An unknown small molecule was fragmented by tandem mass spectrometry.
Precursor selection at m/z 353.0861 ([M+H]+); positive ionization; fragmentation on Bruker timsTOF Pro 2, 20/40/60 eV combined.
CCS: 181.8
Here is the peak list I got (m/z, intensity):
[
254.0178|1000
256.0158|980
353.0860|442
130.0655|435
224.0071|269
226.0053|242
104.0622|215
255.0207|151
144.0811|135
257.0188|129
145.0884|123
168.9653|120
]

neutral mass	352.0786
precursor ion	C16H22BrN2O2+
fragments	254.0178 C11H13BrNO+, 224.0071 C10H11BrN+, 168.9653 C7H6Br+, 145.0884 C10H11N+, 144.0811 C10H10N+, 130.0655 C9H8N+, 104.0622 C8H8+
formula	C16H21BrN2O2
rdbe	7
groups	amide, tertiary amine, benzene ring, morpholine, aryl bromide
smiles	O=C(CCN1CCOC(c2cccc(Br)c2)C1)NC1CC1
